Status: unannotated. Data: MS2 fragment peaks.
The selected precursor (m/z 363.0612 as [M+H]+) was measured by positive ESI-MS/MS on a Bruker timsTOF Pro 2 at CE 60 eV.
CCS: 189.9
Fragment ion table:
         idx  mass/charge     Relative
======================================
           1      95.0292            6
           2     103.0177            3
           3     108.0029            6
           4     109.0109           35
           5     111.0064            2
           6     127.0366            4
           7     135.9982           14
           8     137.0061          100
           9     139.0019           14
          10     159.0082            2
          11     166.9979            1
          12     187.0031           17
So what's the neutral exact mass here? 362.0537. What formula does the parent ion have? C17H13F2N2O3S+. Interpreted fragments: 187.0031 C8H5F2OS+, 137.0061 C7H5OS+, 135.9982 C7H4OS+, 109.0109 C6H5S+, 108.0029 C6H4S+, 103.0177 C7H3O+. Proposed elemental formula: C17H12F2N2O3S. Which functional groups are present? amide; imide; thioether; benzene ring. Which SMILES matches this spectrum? CN1C(=O)c2ccc(NC(=O)c3ccc(SC(F)F)cc3)cc2C1=O.
